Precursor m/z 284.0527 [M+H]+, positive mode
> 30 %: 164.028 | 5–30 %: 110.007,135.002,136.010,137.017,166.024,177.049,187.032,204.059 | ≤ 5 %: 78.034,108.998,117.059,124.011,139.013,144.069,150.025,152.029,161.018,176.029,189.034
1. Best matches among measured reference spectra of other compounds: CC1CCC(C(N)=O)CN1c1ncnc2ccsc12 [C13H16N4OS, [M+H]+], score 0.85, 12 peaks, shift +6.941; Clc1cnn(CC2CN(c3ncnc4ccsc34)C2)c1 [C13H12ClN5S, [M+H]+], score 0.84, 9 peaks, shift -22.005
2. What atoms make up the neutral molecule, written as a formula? C11H13N3O2S2
3. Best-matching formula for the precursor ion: C11H14N3O2S2+
4. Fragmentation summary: 164.028 C7H6N3S+, 137.017 C6H5N2S+, 135.002 C6H3N2S+
5. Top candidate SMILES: CS(=O)(=O)C1CCN(c2ncnc3ccsc23)C1
6. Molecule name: 3-methanesulfonyl-1-{thieno[3,2-d]pyrimidin-4-yl}pyrrolidine
7. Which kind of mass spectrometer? Bruker timsTOF Pro 2
8. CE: 60 eV
9. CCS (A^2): 157.6
